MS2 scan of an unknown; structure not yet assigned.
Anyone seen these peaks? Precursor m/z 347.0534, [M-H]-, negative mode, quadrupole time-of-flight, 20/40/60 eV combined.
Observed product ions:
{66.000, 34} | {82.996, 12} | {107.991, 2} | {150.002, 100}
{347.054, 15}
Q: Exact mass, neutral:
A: 348.0602
Q: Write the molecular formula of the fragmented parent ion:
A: C16H15N2O3S2-
Q: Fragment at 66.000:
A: C3NO-
Q: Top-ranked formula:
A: C16H16N2O3S2
Q: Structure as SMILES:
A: O=S(C)(=O)c1ccc(NCc2ncc(-c3cccs3)o2)c(C)c1
Q: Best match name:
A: 4-methanesulfonyl-2-methyl-N-{[5-(thiophen-2-yl)-1,3-oxazol-2-yl]methyl}aniline
